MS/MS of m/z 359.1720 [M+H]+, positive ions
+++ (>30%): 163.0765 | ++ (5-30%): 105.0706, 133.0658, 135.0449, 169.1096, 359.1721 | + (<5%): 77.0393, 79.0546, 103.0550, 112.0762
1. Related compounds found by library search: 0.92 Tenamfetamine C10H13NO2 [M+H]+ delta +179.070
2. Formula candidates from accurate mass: C18H22N4O4 (+1.7 ppm), C15H28F2O5S (+6.1 ppm), C11H27FN6O2S2 (+7.3 ppm); 67 CHNOPSFCl formulas within 10 ppm
3. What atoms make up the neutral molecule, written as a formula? C18H22N4O4
4. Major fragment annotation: 163.0765 C10H11O2+, 133.0658 C9H9O+, 105.0706 C8H9+
5. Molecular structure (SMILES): c1c(C(C)(C)C(=O)N2CC(OC)C(c3c[nH]nn3)C2)ccc2c1OCO2
6. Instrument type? Bruker timsTOF Pro 2
7. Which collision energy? 20/40/60 eV combined
8. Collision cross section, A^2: 182.0
